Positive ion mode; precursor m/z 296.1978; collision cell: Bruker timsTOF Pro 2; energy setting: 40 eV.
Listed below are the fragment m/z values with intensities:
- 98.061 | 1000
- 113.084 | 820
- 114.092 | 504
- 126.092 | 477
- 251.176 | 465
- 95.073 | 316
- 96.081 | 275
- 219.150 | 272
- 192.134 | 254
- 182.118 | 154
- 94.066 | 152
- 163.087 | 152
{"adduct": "[M+H]+", "neutral_mass": "295.1896", "fragments": "251.176 C14H23N2O2+; 219.150 C13H19N2O+; 126.092 C7H12NO+; 114.092 C6H12NO+; 113.084 C6H11NO+; 98.061 C5H8NO+; 96.081 C6H10N+; 95.073 C6H9N+", "formula": "C15H25N3O3", "smiles": "COCC1(C(N)=O)CCCN1Cc1cc(C(C)(C)C)on1"}
